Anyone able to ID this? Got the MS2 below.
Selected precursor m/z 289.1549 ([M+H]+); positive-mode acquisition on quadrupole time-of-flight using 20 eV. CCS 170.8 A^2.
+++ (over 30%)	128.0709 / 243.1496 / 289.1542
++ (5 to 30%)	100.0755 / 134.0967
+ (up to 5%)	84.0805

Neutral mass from [M+H]+: 289.1549 - 1.0073 = 288.1476 Da.
20 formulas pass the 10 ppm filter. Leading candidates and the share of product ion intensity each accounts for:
C16H20N2O3 +0.8 ppm, 100%
C13H21FN2O4 -3.2 ppm, 100%
C10H21N6O2P +4.4 ppm, 100%
Parsimony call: C16H20N2O3 (+0.8 ppm, RDBE 8) beats C13H21FN2O4, which covers the fragments equally but needs more heteroatom kinds.
My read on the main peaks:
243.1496 C15H19N2O+, loss of formic acid (or H2O + CO) (CH2O2)
134.0967 C9H12N+, loss of C7H9NO3
128.0709 C6H10NO2+, loss of C10H11NO
100.0755 C5H10NO+, loss of C11H11NO2
84.0805 C5H10N+, loss of C11H11NO3
Record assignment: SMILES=C(C(=O)N1CCc2ccccc2C1)N1CCCC1C(=O)O; formula=C16H20N2O3
